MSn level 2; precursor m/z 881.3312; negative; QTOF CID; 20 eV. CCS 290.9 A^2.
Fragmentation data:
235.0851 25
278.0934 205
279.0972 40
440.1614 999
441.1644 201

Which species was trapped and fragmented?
[2M-H]-
MONOISOTOPIC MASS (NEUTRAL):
441.1689
Candidate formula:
C26H23N3O4
double_bond_equivalents:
17
Functional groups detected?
carboxylic acid; amide; benzene ring
SMILES:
Cc1ccc(C(CNC(=O)c2nn(Cc3ccccc3)c(=O)c3ccccc23)C(=O)O)cc1
Substance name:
3-[(3-benzyl-4-oxo-3,4-dihydrophthalazin-1-yl)formamido]-2-(4-methylphenyl)propanoic acid
